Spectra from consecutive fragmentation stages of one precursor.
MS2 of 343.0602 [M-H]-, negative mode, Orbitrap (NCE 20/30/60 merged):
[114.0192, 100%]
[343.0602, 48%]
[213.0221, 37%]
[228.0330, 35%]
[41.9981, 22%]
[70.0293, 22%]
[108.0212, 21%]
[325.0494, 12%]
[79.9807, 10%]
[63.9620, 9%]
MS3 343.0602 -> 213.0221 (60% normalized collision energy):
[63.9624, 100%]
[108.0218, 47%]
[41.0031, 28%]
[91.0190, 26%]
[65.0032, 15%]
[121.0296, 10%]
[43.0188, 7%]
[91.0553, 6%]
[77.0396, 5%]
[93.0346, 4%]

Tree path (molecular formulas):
C13H15N2O7S- -(C4H6N2O3)-> C9H9O4S-
Formula	C13H16N2O7S
Name	(2S)-3-carbamoyl-2-(3,4-dihydro-2H-1,5-benzodioxepine-7-sulfonamido)propanoic acid
Smiles	O=S(=O)(NC(CC(N)=O)C(=O)O)c1ccc2c(c1)OCCCO2
